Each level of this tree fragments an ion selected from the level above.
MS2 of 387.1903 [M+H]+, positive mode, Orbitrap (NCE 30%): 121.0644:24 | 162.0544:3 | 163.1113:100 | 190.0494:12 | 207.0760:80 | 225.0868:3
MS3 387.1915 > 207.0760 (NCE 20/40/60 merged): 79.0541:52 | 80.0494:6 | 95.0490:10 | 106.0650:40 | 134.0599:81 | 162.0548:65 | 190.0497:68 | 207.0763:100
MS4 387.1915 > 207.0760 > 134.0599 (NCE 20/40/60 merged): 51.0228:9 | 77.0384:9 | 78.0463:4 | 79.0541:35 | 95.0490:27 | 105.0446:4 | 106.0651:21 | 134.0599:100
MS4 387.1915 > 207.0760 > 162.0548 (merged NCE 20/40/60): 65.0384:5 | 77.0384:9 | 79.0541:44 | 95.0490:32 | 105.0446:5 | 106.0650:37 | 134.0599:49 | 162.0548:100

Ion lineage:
C21H27N2O5+ -(C11H16O2)-> C10H11N2O3+ -(C2H3NO2)-> C8H8NO+
C21H27N2O5+ -(C11H16O2)-> C10H11N2O3+ -(CH3NO)-> C9H8NO2+
Formula: C21H26N2O5
Smiles: COc1ccc(CC(C)(C)NCC(O)c2cc(O)cc3c2OCC(=O)N3)cc1
Name: Olodaterol
